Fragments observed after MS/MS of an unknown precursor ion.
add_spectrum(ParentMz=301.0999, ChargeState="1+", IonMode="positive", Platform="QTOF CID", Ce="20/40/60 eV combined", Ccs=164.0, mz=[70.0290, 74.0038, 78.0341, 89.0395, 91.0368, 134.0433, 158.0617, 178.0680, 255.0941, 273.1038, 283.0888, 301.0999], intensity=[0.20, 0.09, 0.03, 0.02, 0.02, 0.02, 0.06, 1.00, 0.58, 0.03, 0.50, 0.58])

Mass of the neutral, [M+H]+ basis: 301.0999 - 1.0073 = 300.0926 Da
Of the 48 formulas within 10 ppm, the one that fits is C13H14F2N2O4 (+1.5 ppm, RDBE 7).
So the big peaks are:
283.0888 C13H13F2N2O3+, loss of water (H2O)
273.1038 C12H15F2N2O3+, loss of carbon monoxide (CO)
255.0941 C12H13F2N2O2+, loss of formic acid (or H2O + CO) (CH2O2)
178.0680 C7H10F2NO2+, loss of C6H5NO2
158.0617 C7H9FNO2+, loss of C6H6FNO2
70.0290 C3H4NO+, loss of C10H11F2NO3
Final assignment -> 5-[2-(difluoromethyl)-2-methylmorpholine-4-carbonyl]pyridine-2-carboxylic acid, C13H14F2N2O4, c1nc(C(=O)O)ccc1C(=O)N1CCOC(C)(C(F)F)C1
Isomeric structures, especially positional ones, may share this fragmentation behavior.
